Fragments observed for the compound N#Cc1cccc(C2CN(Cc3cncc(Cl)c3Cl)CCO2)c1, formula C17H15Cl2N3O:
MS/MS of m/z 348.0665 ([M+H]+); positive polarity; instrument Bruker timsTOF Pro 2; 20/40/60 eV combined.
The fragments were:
strong (>30%): 159.972 [C6H4Cl2N+] 348.068 [C17H16Cl2N3O+]
medium (5-30%): 123.995 [C6H3ClN+] 125.003 [C9HO+] 132.961 157.077 [C10H9N2+] 188.095
weak (<5%): 312.090 [C17H15ClN3O+] 130.066 [C9H8N+]
